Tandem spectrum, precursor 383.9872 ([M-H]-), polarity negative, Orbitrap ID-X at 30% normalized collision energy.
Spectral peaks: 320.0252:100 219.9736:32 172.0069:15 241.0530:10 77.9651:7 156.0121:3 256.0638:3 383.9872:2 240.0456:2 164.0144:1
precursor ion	C14H11ClN3O4S2-
fragments	156.0121 C6H6NO2S-; 77.9651 NO2S-
formula	C14H12ClN3O4S2
class	Benzenoids > Benzene and substituted derivatives > Sulfanilides
groups	aniline nitrogen; sulfonamide; benzene ring; indole; aryl chloride
smiles	NS(=O)(=O)c1ccc(S(=O)(=O)Nc2cccc3c(Cl)c[nH]c23)cc1
name	Indisulam
